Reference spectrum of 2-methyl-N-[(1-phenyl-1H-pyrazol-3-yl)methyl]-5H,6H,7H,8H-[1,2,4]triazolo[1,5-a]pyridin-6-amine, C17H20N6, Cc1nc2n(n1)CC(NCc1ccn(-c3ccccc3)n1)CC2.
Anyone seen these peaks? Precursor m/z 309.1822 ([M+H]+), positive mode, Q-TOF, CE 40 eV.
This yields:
m/z 116.050 = 0.04; 117.058 = 0.07; 130.066 = 0.11; 157.077 = 1.00.
